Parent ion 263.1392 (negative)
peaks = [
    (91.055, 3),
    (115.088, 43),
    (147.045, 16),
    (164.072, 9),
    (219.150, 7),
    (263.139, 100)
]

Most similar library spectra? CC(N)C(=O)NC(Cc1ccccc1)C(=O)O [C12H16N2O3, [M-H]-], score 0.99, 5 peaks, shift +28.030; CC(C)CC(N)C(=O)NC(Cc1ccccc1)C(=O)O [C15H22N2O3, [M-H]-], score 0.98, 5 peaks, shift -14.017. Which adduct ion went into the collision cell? [M-H]-. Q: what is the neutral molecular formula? C14H20N2O3. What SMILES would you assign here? O=C(O)C(Cc1ccccc1)NC(=O)C(N)C(C)C. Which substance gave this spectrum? H-val-phe-oh. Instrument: Orbitrap ID-X. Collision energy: NCE 20%.
